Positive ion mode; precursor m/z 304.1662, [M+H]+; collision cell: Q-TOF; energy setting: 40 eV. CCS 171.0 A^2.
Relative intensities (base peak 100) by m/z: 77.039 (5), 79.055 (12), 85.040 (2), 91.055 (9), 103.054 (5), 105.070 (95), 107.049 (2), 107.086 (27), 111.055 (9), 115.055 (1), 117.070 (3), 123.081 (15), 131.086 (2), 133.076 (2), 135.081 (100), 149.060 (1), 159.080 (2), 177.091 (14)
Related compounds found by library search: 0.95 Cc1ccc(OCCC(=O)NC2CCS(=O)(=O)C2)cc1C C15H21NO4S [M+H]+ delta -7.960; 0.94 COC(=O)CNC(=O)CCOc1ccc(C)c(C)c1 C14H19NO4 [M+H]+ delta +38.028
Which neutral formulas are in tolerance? C8H23ClFN7O2 (+1.1 ppm), C13H22FN3O4 (-1.7 ppm), C16H21N3O3 (+2.1 ppm); 20 CHNOPSFCl formulas within 10 ppm
Molecular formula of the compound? C16H21N3O3
Fragment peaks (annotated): 177.091 C11H13O2+, 135.081 C9H11O+, 123.081 C8H11O+, 111.055 C5H7N2O+, 107.086 C8H11+, 105.070 C8H9+, 91.055 C7H7+, 79.055 C6H7+
List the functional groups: amide, benzene ring
Identified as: 3-(3,4-dimethylphenoxy)-N-[1-(3-methyl-1,2,4-oxadiazol-5-yl)ethyl]propanamide
Please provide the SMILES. Cc1noc(C(C)NC(=O)CCOc2ccc(C)c(C)c2)n1
